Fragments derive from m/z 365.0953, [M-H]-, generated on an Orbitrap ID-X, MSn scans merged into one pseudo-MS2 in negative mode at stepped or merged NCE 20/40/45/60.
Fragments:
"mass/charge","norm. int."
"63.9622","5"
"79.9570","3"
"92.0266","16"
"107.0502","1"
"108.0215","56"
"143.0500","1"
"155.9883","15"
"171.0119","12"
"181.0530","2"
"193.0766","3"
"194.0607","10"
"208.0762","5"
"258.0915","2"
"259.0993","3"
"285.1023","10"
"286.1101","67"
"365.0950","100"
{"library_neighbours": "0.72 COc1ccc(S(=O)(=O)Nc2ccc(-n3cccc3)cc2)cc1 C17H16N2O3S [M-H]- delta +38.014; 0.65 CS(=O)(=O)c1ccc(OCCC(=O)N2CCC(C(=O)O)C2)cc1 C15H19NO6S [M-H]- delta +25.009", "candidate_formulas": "C10H24FN2O7PS (0.0 ppm), C14H20ClF5O3 (+1.3 ppm), C12H22N4O5S2 (-1.6 ppm), C20H18N2O3S (-3.4 ppm); 69 CHNOPSFCl formulas within 5 ppm", "formula": "C20H18N2O3S", "fragments": "171.0119 C7H7O3S-; 155.9883 C6H4O3S-; 92.0266 C6H4O-; 63.9622 O2S-", "groups": "methoxy, aniline nitrogen, sulfonamide, benzene ring, pyridine", "smiles": "COc1ccc(S(=O)(=O)Nc2ccccc2C=Cc2ccncc2)cc1"}
